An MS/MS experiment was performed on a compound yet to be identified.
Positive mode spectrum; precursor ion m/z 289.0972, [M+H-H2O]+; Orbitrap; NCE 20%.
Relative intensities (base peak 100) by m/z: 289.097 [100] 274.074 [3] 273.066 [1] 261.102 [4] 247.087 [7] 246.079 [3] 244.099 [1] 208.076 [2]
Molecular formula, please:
C18H14N2O3
Structure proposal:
Cc1cc(NC(=O)c2ccccc2C(=O)c2ccccc2)no1
